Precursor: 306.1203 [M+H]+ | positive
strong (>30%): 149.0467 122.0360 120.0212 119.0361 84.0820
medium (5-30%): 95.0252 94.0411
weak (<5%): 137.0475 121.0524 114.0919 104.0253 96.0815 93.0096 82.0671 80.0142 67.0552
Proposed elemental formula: C13H15N5O4. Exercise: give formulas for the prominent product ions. 149.0467 C6H5N4O+; 120.0212 C5H2N3O+; 119.0361 C5H3N4+; 96.0815 C6H10N+; 84.0820 C5H10N+. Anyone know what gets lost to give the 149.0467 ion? C7H11NO3. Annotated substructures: carboxylic acid; amide; pyrrolidine; pyrazole; pyrimidine. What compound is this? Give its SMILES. n1cnc(=O)c2c[nH]n(CC(=O)N3C(C)CCC3C(=O)O)c1-2. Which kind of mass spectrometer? Bruker timsTOF Pro 2. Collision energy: 60 eV. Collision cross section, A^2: 170.1.
